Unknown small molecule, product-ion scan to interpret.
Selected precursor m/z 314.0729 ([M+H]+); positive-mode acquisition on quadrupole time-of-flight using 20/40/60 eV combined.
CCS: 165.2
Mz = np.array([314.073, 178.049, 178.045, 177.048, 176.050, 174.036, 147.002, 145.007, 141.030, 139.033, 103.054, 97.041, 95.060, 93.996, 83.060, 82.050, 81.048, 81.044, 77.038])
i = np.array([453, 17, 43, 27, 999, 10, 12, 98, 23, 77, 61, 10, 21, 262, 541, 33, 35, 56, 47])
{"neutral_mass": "313.0652", "precursor_ion": "C13H17ClN3O2S+", "fragments": "145.007 C4H5N2O2S+, 103.054 C8H7+, 93.996 CH4NO2S+, 83.060 C4H7N2+, 81.044 C4H5N2+, 77.038 C6H5+", "diagnostic_ions": "77.038 = phenyl", "formula": "C13H16ClN3O2S", "rdbe": "7", "groups": "sulfonamide; benzene ring; pyrazole; aryl chloride", "smiles": "CC(c1ccc(Cl)cc1)N(C)S(=O)(=O)c1cnn(C)c1"}
